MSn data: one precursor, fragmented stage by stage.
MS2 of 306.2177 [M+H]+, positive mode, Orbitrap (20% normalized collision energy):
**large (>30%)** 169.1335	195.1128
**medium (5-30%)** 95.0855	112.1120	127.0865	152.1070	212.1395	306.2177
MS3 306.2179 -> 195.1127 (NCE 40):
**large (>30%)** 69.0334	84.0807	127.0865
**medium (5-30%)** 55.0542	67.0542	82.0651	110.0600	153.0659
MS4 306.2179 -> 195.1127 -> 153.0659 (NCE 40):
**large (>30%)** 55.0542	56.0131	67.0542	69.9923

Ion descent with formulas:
C17H28N3O2+ -(C7H13N)-> C10H15N2O2+ -(C3H6)-> C7H9N2O2+
formula	C17H27N3O2
smiles	C1CN(C(=O)C2CC2)CCC1NC(=O)NCC1=CCCCC1
